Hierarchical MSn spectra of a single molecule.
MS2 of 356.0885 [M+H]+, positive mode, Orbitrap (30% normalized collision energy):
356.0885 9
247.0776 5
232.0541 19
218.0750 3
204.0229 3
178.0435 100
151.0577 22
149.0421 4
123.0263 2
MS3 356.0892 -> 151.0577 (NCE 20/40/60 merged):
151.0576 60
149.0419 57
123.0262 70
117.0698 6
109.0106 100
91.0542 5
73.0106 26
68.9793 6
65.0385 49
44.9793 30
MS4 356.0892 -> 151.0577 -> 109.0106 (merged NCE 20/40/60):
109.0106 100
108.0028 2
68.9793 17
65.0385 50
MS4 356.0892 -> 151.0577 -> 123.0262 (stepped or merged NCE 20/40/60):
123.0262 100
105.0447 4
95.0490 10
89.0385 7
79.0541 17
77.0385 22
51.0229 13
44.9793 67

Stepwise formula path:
C18H18N3OS2+ -(C9H7N3OS)-> C9H11S+ -(C3H6)-> C6H5S+
C18H18N3OS2+ -(C9H7N3OS)-> C9H11S+ -(C2H4)-> C7H7S+
- What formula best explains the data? C18H17N3OS2
- Propose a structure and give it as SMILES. CCC(Sc1ccccc1)C(=O)Nc1nnc(-c2ccccc2)s1
